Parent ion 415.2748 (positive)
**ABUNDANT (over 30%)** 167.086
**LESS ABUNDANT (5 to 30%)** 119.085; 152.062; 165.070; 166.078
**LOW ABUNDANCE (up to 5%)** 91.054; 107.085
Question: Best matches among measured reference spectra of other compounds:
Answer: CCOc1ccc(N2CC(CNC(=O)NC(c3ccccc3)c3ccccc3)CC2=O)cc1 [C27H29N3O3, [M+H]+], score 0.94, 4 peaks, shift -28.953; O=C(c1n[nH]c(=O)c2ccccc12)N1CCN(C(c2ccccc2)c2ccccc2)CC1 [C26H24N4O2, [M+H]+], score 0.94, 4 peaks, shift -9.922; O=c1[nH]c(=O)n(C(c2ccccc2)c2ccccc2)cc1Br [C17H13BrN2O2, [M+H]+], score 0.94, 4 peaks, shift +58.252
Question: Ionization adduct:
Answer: [M+H]+
Question: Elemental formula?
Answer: C28H34N2O
Question: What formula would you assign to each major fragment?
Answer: 167.086 C13H11+; 166.078 C13H10+; 165.070 C13H9+; 119.085 C9H11+
Question: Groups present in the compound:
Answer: tertiary amine, benzene ring, piperazine
Question: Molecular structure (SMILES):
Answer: c1ccc(CCCN2CCN(CCOC(c3ccccc3)c3ccccc3)CC2)cc1
Question: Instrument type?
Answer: Orbitrap ID-X
Question: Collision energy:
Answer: 60% (normalized)
